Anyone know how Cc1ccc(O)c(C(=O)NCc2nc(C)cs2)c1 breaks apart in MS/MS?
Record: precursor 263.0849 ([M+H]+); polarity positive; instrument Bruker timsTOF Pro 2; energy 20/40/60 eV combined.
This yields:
135.0447 100 C8H7O2+
112.0220 60 C5H6NS+
129.0487 60 C5H9N2S+
77.0386 36 C6H5+
107.0494 26 C7H7O+
79.0543 10 C6H7+
263.0851 8 C13H15N2O2S+
72.0028 6
70.9951 3
